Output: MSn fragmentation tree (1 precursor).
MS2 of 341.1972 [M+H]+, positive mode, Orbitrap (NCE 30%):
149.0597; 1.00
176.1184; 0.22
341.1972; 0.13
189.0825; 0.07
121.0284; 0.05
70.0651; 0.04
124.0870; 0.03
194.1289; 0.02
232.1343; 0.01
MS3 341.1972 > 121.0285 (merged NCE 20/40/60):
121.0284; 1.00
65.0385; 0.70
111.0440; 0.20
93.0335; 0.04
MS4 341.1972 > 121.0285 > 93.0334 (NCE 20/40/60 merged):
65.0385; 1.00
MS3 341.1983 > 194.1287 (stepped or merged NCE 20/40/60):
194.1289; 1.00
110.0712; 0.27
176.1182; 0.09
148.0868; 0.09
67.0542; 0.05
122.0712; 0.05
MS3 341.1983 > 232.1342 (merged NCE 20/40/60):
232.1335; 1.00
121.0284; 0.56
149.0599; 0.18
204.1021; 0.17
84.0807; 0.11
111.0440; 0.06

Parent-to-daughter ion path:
C19H25N4O2+ -(C12H20N4)-> C7H5O2+ -(CO)-> C6H5O+
C19H25N4O2+ -(C5H7N3)-> C14H18NO2+
FORMULA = C19H24N4O2
SMILES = CCOc1ccc(C(=O)NC2CCCN(c3ccc(C)nn3)C2)cc1
